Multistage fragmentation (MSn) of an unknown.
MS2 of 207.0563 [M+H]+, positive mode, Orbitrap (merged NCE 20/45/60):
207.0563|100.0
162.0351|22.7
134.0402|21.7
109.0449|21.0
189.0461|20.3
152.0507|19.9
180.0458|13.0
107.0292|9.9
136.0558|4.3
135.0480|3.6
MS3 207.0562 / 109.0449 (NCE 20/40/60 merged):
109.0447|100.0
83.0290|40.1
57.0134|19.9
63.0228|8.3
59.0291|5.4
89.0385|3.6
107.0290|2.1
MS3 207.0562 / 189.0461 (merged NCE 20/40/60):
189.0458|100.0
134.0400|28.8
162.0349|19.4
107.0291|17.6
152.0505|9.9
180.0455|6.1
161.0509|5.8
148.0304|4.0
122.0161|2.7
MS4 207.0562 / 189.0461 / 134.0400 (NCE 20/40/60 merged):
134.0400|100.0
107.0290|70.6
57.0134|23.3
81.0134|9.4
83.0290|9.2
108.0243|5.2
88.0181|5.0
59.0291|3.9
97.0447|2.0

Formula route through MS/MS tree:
C10H8FN2O2+, minus H2O gives C10H6FN2O+, minus C2HNO gives C8H5FN+
Formula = C10H7FN2O2
Smiles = O=C(O)c1cc(F)ccc1-n1ccnc1
Name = 5-fluoro-2-(1H-imidazol-1-yl)benzoic acid
